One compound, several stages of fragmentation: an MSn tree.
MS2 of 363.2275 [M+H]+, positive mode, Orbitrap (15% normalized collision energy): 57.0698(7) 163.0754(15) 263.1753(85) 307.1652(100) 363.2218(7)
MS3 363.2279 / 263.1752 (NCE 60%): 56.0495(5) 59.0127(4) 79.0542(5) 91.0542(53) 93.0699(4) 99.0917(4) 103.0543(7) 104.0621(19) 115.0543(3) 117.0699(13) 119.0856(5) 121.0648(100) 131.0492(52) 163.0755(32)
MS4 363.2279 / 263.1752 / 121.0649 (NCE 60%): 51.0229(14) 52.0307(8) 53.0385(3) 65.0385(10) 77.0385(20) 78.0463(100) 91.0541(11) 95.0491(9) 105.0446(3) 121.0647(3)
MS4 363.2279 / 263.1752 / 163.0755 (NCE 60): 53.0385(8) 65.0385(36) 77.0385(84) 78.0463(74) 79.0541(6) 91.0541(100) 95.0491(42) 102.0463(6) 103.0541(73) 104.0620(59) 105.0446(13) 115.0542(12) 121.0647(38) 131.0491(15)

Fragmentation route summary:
C20H31N2O4+, minus C5H8O2 gives C15H23N2O2+, minus C7H14N2O gives C8H9O+
C20H31N2O4+, minus C5H8O2 gives C15H23N2O2+, minus C5H12N2 gives C10H11O2+
{"formula": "C20H30N2O4", "smiles": "C(c1ccc(CC(=O)OC)cc1)N1CCN(C(=O)OC(C)(C)C)C(C)C1"}
